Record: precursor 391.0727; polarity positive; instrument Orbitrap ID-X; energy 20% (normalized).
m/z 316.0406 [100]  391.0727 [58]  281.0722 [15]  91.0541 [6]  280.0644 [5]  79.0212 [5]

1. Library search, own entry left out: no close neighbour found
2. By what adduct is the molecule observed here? [M+H]+
3. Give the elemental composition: C18H16Cl2N4O2
4. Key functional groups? amide, alcohol, benzene ring, pyridine, indole, aryl chloride
5. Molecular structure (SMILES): Nc1ccc(-c2cc(Cl)c(Cl)c3[nH]c4c(c23)CN(C(=O)CO)CC4)cn1
